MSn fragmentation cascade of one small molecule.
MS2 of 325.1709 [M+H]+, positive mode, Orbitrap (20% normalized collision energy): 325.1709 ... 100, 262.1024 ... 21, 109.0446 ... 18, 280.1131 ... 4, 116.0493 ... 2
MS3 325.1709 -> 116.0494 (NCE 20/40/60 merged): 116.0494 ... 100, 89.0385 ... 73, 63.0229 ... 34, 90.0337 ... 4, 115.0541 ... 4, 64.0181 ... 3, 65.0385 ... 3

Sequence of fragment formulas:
C20H22FN2O+ -(C12H16FNO)-> C8H6N+
- Best-fit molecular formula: C20H21FN2O
- Structure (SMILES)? CN(C)CCCC1(c2ccc(F)cc2)OCc2cc(C#N)ccc21
- Compound: Escitalopram
